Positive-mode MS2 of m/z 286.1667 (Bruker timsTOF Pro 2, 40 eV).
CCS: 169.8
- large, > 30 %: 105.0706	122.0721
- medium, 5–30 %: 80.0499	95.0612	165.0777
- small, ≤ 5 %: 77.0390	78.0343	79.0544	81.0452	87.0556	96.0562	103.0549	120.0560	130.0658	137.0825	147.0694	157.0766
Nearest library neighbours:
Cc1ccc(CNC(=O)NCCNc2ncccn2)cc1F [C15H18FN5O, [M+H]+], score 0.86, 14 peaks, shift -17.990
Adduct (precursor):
[M+H]+
Formulas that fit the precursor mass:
C15H19N5O (+1.6 ppm), C12H20FN5O2 (-2.4 ppm), C14H24ClN3O (-4.8 ppm), C9H21F2N5O3 (-6.4 ppm), C10H25FN3O3P (-8.2 ppm); 15 CHNOPSFCl formulas within 10 ppm
What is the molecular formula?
C15H19N5O
Peak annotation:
165.0777 C7H9N4O+, 122.0721 C6H8N3+, 105.0706 C8H9+
What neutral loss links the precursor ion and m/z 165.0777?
C8H11N
RDB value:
9
Any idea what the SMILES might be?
Cc1ccc(CNC(=O)NCCNc2ncccn2)cc1
